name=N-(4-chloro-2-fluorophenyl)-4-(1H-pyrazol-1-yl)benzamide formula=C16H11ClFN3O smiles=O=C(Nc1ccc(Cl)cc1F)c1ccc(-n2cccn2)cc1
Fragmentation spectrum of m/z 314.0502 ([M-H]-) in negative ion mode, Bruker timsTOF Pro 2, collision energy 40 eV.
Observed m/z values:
141.0456, 16 <C9H5N2->
151.9907, 35 <C7H3ClNO->
243.0333, 13
267.0333, 100
